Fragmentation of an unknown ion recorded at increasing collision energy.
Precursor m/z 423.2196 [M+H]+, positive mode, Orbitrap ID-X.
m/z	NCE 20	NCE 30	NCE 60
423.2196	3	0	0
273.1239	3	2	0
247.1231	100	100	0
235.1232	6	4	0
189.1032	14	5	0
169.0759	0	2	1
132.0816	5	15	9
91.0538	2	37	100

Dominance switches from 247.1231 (C17H15N2+) to 91.0538 (C7H7+) across the collision energy range.
What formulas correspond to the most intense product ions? 247.1231 C17H15N2+; 189.1032 C8H14FN2O2+; 132.0816 C6H11FNO+; 91.0538 C7H7+. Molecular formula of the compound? C24H27FN4O2. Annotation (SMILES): O=C(CN1CCC(F)(CO)C1)NCc1cn(Cc2ccccc2)nc1-c1ccccc1.
